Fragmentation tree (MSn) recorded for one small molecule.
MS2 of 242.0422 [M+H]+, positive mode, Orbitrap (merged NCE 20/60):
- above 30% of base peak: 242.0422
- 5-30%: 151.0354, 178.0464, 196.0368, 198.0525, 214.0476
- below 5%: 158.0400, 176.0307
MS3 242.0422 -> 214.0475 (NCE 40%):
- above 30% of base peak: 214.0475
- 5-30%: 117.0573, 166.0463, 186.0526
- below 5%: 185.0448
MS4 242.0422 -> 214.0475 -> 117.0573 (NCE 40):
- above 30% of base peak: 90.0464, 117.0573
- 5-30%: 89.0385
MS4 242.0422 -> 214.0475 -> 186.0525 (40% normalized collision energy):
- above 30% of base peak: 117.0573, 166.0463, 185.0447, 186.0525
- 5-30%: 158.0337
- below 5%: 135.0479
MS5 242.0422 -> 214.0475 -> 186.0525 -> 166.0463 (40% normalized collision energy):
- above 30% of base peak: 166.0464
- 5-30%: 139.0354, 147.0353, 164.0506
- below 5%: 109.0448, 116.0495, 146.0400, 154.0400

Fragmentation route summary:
C11H7F3NO2+ -(CO)-> C10H7F3NO+ -(CO)-> C9H7F3N+ -(FH)-> C9H6F2N+
Question: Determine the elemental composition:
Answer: C11H6F3NO2
Question: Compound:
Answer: 8-(Trifluoromethyl)isoquinoline-4-carboxylic acid
Question: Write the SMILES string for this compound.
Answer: O=C(O)c1cncc2c(C(F)(F)F)cccc12
